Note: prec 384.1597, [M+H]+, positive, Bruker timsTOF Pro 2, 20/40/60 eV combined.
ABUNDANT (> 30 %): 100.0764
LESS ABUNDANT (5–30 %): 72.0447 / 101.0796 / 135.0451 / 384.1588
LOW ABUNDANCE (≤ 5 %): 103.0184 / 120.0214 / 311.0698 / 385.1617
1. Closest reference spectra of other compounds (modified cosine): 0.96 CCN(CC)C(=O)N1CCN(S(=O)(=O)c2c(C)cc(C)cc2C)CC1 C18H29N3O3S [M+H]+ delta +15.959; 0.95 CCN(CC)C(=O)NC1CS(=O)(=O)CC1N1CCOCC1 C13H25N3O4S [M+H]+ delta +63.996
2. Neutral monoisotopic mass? 383.1515
3. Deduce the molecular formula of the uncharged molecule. C17H25N3O5S
4. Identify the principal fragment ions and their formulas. 311.0698 C13H15N2O5S+; 135.0451 C8H7O2+; 100.0764 C5H10NO+; 72.0447 C3H6NO+
5. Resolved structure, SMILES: CCN(CC)C(=O)N1CCN(S(=O)(=O)c2cccc(C(=O)OC)c2)CC1
6. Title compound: methyl 3-{[4-(diethylcarbamoyl)piperazin-1-yl]sulfonyl}benzoate
